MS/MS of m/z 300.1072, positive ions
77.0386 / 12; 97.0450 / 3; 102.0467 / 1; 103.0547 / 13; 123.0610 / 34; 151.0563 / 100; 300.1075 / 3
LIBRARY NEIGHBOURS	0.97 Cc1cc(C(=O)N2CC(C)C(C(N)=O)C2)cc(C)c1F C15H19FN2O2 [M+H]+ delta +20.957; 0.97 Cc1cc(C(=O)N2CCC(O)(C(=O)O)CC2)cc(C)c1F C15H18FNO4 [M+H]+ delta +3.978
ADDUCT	[M+H]+
CANDIDATE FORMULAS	C14H18FNO3S (+2.6 ppm), C12H15F2N5S (-5.7 ppm), C9H13N7O5 (+7.0 ppm); 33 CHNOPSFCl formulas within 10 ppm
FORMULA	C14H18FNO3S
SMILES	Cc1cc(C(=O)NCC2(S(C)(=O)=O)CC2)cc(C)c1F
INSTRUMENT	Bruker timsTOF Pro 2
COLLISION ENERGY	20/40/60 eV combined
CCS	169.7
